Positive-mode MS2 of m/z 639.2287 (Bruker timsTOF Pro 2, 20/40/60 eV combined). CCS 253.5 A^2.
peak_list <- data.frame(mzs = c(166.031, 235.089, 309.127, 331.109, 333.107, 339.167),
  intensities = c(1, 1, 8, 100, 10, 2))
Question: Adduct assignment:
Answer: [2M+Na]+
Question: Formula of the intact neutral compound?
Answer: C15H20N2O3S
Question: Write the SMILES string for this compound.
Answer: CCOC(=O)C1CCCN1C(=O)c1ccnc(SCC)c1
